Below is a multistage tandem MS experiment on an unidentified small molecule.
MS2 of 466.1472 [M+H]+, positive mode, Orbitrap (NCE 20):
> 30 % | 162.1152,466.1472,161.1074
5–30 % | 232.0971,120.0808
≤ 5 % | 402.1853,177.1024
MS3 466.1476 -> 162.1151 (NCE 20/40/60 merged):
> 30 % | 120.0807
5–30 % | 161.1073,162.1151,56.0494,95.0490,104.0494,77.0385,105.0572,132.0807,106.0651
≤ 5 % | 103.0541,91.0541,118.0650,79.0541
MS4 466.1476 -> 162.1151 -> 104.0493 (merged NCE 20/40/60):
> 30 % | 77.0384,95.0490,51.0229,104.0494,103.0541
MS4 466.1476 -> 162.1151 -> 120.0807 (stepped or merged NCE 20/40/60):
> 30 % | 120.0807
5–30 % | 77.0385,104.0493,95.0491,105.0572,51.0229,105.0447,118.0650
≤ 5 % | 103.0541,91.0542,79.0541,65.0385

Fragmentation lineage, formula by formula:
C21H28N3O5S2+ -(C11H14NO5S2)-> C10H14N2+ -(C3H8N)-> C7H6N+
C21H28N3O5S2+ -(C11H14NO5S2)-> C10H14N2+ -(C2H4N)-> C8H10N+
formula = C21H27N3O5S2
smiles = c1(N2CCCCS2(=O)=O)ccc(OC)c(S(=O)(=O)N2CCN(c3ccccc3)CC2)c1
